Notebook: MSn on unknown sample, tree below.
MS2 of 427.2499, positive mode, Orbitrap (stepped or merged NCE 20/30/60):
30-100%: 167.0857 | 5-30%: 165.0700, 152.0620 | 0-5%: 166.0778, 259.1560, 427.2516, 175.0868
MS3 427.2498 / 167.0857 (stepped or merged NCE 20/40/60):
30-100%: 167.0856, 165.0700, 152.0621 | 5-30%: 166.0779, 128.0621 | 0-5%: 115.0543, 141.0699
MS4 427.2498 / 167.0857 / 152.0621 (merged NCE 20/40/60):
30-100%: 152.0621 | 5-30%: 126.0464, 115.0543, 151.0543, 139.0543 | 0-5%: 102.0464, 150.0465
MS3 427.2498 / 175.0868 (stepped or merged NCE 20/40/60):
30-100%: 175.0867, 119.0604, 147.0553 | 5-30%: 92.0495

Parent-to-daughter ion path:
C27H31N4O+, minus C14H20N4O gives C13H11+, minus CH3 gives C12H8+
C27H31N4O+, minus C17H20N2 gives C10H11N2O+
Determine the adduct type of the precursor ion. [M+H]+. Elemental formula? C27H30N4O. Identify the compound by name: oxatomide. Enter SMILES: O=c1[nH]c2ccccc2n1CCCN1CCN(C(c2ccccc2)c2ccccc2)CC1.
